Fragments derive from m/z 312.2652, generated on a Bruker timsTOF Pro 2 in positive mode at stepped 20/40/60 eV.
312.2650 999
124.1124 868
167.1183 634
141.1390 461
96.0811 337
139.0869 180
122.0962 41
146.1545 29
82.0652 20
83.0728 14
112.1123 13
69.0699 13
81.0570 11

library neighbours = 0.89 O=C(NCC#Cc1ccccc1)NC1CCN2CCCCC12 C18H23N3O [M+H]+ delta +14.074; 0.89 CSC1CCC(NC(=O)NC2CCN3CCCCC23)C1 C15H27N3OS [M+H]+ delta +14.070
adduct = [M+H]+
formula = C17H33N3O2
precursor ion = C17H34N3O2+
fragments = 167.1183 C9H15N2O+, 141.1390 C8H17N2+, 139.0869 C7H11N2O+, 124.1124 C8H14N+, 122.0962 C8H12N+, 96.0811 C6H10N+
name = 3-(3-hydroxy-2,2,4-trimethylpentyl)-1-(octahydroindolizin-1-yl)urea
smiles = O=C(NCC(C)(C)C(O)C(C)C)NC1CCN2CCCCC12
